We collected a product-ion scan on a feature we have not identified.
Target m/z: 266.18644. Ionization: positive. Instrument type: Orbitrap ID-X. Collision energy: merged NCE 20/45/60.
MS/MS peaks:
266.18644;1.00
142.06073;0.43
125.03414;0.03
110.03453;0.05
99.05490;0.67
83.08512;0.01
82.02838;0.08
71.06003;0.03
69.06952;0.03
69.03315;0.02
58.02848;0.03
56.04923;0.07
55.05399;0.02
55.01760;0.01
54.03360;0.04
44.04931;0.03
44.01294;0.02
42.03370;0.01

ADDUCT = [M+H]+
FORMULA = C14H23N3O2
SMILES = CCC(NC(=O)c1cc(=O)[nH]n1C)C1CCCCC1
